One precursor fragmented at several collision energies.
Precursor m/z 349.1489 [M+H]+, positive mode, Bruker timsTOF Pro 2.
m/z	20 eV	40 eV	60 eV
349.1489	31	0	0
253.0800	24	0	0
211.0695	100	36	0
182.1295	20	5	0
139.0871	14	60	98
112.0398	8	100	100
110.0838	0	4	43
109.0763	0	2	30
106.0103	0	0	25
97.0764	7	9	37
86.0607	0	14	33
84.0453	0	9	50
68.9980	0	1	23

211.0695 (C7H10F3N2O2+) rules the low-energy spectrum, and 112.0398 (C5H6NO2+) rules the high-energy one.
- What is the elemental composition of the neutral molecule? C14H19F3N4O3
- Suggested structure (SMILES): Cc1n[nH]c(C)c1C1COCCN1C(=O)CC(=O)NCC(F)(F)F
